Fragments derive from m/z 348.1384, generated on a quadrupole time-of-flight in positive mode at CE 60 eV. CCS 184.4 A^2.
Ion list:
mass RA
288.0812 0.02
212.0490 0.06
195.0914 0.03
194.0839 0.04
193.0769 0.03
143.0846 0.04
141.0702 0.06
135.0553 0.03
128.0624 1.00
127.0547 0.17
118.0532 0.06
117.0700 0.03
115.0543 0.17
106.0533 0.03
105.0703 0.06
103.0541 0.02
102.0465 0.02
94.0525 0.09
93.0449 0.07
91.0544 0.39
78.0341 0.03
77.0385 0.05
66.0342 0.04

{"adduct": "[M+H]+", "formula": "C17H21N3O3S", "smiles": "CNS(=O)(=O)c1ccc(NCC2(c3ccccc3)CC(O)C2)nc1"}
